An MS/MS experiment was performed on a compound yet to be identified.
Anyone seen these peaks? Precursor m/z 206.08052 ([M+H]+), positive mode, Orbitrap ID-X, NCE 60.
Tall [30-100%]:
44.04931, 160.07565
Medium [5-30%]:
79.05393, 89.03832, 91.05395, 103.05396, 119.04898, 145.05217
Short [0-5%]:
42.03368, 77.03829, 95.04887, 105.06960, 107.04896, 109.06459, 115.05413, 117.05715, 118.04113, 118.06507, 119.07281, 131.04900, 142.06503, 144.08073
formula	C11H11NO3
smiles	c1ccc2c(c1)C(=O)N(C)CC2C(=O)O
